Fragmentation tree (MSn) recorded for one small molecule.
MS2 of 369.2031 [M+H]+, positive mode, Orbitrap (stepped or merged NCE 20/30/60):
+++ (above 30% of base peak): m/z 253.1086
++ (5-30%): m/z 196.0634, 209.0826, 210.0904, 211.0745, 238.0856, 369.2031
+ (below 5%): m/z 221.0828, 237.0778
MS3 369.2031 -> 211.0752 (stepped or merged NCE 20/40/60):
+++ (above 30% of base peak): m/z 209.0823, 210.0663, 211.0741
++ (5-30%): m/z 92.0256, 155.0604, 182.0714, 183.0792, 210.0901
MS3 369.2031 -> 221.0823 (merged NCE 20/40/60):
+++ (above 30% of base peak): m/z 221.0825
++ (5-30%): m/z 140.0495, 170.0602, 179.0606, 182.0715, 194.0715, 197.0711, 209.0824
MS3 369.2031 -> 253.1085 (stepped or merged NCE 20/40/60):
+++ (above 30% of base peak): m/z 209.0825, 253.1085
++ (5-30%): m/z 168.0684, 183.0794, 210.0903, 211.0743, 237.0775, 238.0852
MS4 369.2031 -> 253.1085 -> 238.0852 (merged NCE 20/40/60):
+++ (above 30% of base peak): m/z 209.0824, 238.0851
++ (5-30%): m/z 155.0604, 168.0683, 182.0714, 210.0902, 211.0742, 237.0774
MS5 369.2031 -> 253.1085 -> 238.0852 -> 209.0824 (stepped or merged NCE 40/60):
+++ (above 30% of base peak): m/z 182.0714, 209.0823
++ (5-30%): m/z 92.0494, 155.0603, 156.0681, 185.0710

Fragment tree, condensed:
C19H25N6O2+ -(C6H16N2O2)-> C13H9N4+
C19H25N6O2+ -(C5H12N2O)-> C14H13N4O+ -(CH3)-> C13H10N4O+ -(CHO)-> C12H9N4+
formula	C19H24N6O2
smiles	COc1cccc(Nc2ncnn3ccc(CN4CCC(N)C(O)C4)c23)c1
